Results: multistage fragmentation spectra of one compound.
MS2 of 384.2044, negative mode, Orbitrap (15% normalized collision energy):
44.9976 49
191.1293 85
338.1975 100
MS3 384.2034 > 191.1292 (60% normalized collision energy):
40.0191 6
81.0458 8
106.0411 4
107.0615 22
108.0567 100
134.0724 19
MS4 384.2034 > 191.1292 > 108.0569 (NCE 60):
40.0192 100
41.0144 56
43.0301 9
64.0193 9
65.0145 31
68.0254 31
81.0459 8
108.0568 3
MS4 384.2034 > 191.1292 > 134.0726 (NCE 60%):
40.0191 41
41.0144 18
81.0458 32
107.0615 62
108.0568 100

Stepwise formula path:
C20H26N5O3- -(C10H11NO3)-> C10H15N4- -(C5H9N)-> C5H6N3-
C20H26N5O3- -(C10H11NO3)-> C10H15N4- -(C3H7N)-> C7H8N3-
{"adduct": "[M+HCOO]-", "formula": "C19H25N5O", "smiles": "Cc1cc(NC2CCN(C(=O)Nc3ccc(C)c(C)c3)CC2)ncn1"}
